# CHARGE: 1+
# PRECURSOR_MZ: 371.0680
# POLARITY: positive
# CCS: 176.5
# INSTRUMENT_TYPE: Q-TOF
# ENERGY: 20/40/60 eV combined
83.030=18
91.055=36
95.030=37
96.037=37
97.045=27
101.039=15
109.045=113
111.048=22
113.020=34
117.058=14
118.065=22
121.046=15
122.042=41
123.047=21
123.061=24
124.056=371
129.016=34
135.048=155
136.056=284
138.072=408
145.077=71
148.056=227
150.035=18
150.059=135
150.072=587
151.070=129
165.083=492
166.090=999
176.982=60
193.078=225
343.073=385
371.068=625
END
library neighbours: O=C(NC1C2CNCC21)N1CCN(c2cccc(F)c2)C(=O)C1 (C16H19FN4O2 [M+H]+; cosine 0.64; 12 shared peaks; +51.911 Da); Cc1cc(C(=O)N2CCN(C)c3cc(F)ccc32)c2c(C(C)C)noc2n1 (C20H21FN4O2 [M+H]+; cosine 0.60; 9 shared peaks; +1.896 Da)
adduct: [M+H]+
candidate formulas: C16H13F3N2O3S (+2.2 ppm), C12H22Cl2F2O4S (+6.3 ppm), C11H11F5N6OS (-7.6 ppm); 179 CHNOPSFCl formulas within 10 ppm
formula: C16H13F3N2O3S
precursor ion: C16H14F3N2O3S+
groups: lactam, sulfonamide, benzene ring, piperazine, aryl fluoride
smiles: O=C1CN(S(=O)(=O)c2c(F)cccc2F)CCN1c1cccc(F)c1
